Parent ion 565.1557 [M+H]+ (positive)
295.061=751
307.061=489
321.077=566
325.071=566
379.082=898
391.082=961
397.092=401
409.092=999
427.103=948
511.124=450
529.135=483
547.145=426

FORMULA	C26H28O14
CLASS	Flavonoid glycosides
NAME	Corymboside
SMILES	c1(-c2cc(=O)c3c(O)c(C4OCC(O)C(O)C4O)c(O)c(C4OC(CO)C(O)C(O)C4O)c3o2)ccc(O)cc1
INSTRUMENT	Orbitrap ID-X, MSn scans merged into one pseudo-MS2
COLLISION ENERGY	merged NCE 20/30/40/60
